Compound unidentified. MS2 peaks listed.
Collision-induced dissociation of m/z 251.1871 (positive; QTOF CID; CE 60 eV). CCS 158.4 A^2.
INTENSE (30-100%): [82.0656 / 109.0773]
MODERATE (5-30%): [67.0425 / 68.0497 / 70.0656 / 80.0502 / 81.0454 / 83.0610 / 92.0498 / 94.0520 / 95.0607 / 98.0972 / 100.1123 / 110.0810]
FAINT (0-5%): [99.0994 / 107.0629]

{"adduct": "[M+H]+", "fragments": "109.0773 C6H9N2+, 100.1123 C6H14N+, 98.0972 C6H12N+, 83.0610 C4H7N2+, 82.0656 C5H8N+, 80.0502 C5H6N+, 68.0497 C4H6N+, 67.0425 C4H5N+", "formula": "C13H22N4O", "smiles": "Cn1cc(CCNC(=O)N2CCCCCC2)cn1", "name": "N-[2-(1-methyl-1H-pyrazol-4-yl)ethyl]azepane-1-carboxamide"}
